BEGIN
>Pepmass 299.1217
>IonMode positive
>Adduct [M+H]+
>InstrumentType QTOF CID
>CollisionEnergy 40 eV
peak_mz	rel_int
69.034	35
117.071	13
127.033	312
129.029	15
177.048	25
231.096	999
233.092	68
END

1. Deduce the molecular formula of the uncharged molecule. C17H18N2OS
2. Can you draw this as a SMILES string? O=C(Nc1nc2c(s1)CC(c1ccccc1)CC2)C1CC1
